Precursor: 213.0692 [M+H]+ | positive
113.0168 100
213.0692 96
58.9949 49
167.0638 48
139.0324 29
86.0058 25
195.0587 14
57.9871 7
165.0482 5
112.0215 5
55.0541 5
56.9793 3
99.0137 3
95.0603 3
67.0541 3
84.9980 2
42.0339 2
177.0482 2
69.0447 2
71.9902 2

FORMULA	C9H12N2O2S
NEUTRAL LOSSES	H2O (water) to 195.0587, CH2O2 (formic acid (or H2O + CO)) to 167.0638
GROUPS	carboxylic acid; piperidine; thiazole
NAME	1-(1,3-thiazol-2-yl)piperidine-4-carboxylic Acid
SMILES	c1(N2CCC(C(=O)O)CC2)nccs1
INSTRUMENT	Orbitrap ID-X, MSn scans merged into one pseudo-MS2
COLLISION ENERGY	NCE 20/40/45/60 merged
